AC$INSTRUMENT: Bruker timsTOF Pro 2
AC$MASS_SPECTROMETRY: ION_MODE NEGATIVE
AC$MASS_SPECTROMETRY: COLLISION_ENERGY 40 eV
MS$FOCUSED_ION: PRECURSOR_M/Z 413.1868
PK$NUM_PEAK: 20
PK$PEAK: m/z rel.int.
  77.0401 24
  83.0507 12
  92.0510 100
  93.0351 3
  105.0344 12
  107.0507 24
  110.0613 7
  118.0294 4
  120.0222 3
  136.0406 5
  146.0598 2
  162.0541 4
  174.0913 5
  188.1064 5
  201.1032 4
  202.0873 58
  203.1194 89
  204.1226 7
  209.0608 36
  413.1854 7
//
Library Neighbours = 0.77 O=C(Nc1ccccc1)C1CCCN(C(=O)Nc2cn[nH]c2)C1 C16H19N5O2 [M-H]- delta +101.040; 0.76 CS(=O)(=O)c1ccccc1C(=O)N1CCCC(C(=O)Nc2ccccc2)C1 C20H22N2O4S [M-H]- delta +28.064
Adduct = [M-H]-
Formula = C26H26N2O3
Smiles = O=C(Nc1ccccc1)C1CCN(C(=O)c2ccccc2OCc2ccccc2)CC1
